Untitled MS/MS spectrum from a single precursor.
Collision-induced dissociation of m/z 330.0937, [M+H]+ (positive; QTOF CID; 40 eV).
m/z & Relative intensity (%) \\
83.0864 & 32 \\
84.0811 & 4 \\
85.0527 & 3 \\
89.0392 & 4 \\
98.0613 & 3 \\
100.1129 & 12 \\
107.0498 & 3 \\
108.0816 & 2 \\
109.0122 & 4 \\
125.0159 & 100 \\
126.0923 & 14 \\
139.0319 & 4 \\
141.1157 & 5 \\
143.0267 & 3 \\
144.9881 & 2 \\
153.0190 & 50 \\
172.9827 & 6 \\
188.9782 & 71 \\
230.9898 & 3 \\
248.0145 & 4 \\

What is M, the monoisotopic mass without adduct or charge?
329.0852
Parent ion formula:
C15H21ClNO3S+
Peak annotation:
188.9782 C7H6ClO2S+; 172.9827 C7H6ClOS+; 141.1157 C8H15NO+; 126.0923 C7H12NO+; 125.0159 C7H6Cl+; 100.1129 C6H14N+; 84.0811 C5H10N+; 83.0864 C6H11+
Assignment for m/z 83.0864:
C6H11+
What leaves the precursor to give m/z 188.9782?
C8H15NO
List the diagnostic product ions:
125.0159 = chlorobenzyl
Neutral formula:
C15H20ClNO3S
Unsaturation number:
6
Which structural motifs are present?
amide; benzene ring; pyrrolidine; aryl chloride
Please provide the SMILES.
Cc1ccc(Cl)c(S(=O)(=O)CC(=O)N2CCCC2(C)C)c1
